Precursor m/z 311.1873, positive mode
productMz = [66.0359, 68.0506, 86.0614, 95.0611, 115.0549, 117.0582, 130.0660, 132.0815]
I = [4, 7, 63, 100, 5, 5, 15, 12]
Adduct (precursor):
[M+H]+
Possible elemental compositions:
C18H22N4O (+2.1 ppm), C8H20F2N10O (+3.4 ppm), C17H27ClN2O (-3.8 ppm), C12H24F2N4O3 (-5.2 ppm); 24 CHNOPSFCl formulas within 10 ppm
Identify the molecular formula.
C18H22N4O
Groups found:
tertiary amine, benzene ring, indole, morpholine, pyrazole
Assigned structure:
Cc1n[nH]cc1CN1CCOCC1Cc1c[nH]c2ccccc12
Can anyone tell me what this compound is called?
3-({4-[(3-methyl-1H-pyrazol-4-yl)methyl]morpholin-3-yl}methyl)-1H-indole
Which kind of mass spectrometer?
Bruker timsTOF Pro 2
CE:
60 eV
CCS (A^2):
169.1
